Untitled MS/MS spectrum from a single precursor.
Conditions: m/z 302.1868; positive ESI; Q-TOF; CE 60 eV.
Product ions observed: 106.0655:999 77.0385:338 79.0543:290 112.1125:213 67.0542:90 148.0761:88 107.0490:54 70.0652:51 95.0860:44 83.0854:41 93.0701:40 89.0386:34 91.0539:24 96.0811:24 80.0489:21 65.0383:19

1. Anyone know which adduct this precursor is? [M+H]+
2. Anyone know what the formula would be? C17H23N3O2
3. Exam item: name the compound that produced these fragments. N-[(3-acetamidophenyl)methyl]-4-ethenylpiperidine-1-carboxamide
4. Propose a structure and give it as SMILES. C=CC1CCN(C(=O)NCc2cccc(NC(C)=O)c2)CC1
